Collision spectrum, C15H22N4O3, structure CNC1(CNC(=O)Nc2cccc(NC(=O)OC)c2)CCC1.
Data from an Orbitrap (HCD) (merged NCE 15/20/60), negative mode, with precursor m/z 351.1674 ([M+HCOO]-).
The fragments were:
41.998(87) | 44.998(318) | 106.053(47) | 133.040(1000) | 139.087(52) | 165.066(97) | 273.135(633) | 305.161(234)
